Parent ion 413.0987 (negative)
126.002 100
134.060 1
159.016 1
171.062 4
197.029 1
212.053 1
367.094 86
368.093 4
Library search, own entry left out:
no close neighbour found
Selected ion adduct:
[M+HCOO]-
So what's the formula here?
C17H18F2N2O3S
Which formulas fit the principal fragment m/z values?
367.094 C17H17F2N2O3S-; 126.002 C5H4NOS-
What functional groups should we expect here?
amide; benzene ring; thiophene
Assigned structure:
CN(Cc1ccc(OC(F)F)cc1)C(=O)CCNC(=O)c1ccsc1
Instrument:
Bruker timsTOF Pro 2
CE:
stepped 20/40/60 eV
Collision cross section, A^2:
188.6
